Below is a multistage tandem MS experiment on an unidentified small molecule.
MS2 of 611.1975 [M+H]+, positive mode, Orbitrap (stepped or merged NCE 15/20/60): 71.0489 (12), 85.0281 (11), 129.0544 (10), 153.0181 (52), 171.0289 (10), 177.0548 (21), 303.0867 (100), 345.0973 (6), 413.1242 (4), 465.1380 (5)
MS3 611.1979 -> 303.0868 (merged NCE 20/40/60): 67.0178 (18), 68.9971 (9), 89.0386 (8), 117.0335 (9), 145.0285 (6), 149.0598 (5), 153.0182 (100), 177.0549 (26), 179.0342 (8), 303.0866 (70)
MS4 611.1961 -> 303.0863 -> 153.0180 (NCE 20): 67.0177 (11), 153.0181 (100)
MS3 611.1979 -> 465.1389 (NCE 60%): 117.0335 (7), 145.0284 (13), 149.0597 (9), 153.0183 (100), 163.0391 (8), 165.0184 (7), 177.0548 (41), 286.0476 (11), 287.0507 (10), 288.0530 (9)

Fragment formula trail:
C28H35O15+ -(C12H20O9)-> C16H15O6+ -(C9H10O2)-> C7H5O4+
C28H35O15+ -(C6H10O4)-> C22H25O11+
Q: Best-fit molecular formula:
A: C28H34O15
Q: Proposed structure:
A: COc1ccc(C2CC(=O)c3c(O)cc(OC4OC(CO)C(O)C(O)C4OC4OC(C)C(O)C(O)C4O)cc3O2)cc1O
Q: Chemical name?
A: Neohesperidin
Q: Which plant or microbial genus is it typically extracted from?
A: Citrus
